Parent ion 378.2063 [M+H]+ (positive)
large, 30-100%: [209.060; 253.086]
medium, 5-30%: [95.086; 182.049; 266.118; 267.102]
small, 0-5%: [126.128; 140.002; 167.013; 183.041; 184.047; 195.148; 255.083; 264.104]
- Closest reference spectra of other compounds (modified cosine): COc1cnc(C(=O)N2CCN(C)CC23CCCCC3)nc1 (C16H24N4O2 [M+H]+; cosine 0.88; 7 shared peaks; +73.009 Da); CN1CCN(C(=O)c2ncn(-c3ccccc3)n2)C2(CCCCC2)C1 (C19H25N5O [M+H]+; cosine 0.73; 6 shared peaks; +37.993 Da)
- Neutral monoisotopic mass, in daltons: 377.1982
- Formulas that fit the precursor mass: C19H28ClN5O (+2.1 ppm), C19H36ClNS2 (+3.3 ppm), C12H24F5N7O (+7.4 ppm), C21H31NO3S (-9.1 ppm), C10H29F2N9S2 (+9.2 ppm); 52 CHNOPSFCl formulas within 10 ppm
- Assigned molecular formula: C19H28ClN5O
- Fragmentation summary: 267.102 C12H16ClN4O+, 266.118 C12H17ClN5+, 253.086 C11H14ClN4O+, 209.060 C9H10ClN4+, 182.049 C8H9ClN3+, 126.128 C8H16N+, 95.086 C7H11+
- What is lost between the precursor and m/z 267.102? C7H13N
- Elucidated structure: CN1CCN(C(=O)c2nc(N3CCCC3)ncc2Cl)C2(CCCCC2)C1
- Library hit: 1-[5-chloro-2-(pyrrolidin-1-yl)pyrimidine-4-carbonyl]-4-methyl-1,4-diazaspiro[5.5]undecane
- Instrument: Bruker timsTOF Pro 2
- Which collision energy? 40 eV
- Collision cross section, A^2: 192.4
